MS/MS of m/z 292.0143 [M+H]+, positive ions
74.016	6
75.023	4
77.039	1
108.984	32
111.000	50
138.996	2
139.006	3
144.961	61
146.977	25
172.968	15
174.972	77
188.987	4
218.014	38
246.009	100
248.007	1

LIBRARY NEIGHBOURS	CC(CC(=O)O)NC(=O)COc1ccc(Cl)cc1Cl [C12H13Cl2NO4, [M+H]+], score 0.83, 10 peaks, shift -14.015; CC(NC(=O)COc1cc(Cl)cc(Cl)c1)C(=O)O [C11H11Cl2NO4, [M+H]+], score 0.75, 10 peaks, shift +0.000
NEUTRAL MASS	291.0065
FORMULA	C11H11Cl2NO4
RDBE	6
NAME	2-[2-(2,4-dichlorophenoxy)acetamido]propanoic acid
SMILES	CC(NC(=O)COc1ccc(Cl)cc1Cl)C(=O)O
INSTRUMENT	Bruker timsTOF Pro 2
COLLISION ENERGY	20/40/60 eV combined
CCS	162.4
